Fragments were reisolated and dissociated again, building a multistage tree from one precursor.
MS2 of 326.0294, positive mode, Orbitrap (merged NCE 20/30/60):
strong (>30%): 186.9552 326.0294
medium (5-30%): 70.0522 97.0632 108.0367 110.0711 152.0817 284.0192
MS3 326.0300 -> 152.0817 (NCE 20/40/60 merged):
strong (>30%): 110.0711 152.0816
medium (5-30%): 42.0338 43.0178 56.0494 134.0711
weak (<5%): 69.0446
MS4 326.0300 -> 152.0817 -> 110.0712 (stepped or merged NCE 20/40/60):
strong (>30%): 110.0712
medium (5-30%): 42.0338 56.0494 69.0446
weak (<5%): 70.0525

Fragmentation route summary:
C13H14BrFN3O+ -(C6H4BrF)-> C7H10N3O+ -(C2H2O)-> C5H8N3+
Question: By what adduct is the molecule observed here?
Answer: [M+H]+
Question: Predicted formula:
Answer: C13H13BrFN3O
Question: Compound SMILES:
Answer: CC(=O)N(Cc1cc(F)ccc1Br)c1cnn(C)c1
